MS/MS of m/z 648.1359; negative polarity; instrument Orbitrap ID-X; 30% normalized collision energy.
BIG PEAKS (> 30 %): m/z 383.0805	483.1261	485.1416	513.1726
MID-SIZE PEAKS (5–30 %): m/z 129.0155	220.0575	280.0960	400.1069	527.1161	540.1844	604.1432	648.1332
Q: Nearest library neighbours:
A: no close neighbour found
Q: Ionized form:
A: [M-H]-
Q: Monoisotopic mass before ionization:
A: 649.1443
Q: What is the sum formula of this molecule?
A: C31H25F2N5O7S
Q: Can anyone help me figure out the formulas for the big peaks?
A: 604.1432 C30H24F2N5O5S-, 129.0155 C6H3F2O-
Q: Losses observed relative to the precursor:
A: CO2 (carbon dioxide) to 604.1432
Q: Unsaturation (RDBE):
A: 21
Q: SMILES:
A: C(=O)(O)c1cc(Nc2c(S(=O)(=O)NC3CC3)cnc3cc(-c4cnc(OC)nc4OC)ccc23)cc(Oc2cc(F)cc(F)c2)c1
